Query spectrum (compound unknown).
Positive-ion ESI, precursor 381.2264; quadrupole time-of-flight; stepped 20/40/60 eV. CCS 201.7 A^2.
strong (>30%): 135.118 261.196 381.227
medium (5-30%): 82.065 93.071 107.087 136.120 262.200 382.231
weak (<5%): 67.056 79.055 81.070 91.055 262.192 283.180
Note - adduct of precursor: [M+Na]+
Top-ranked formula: C20H30N4O2
SMILES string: CCc1nc(C2CCCN2CC(=O)NC2C3CC4CC(C3)CC2C4)no1
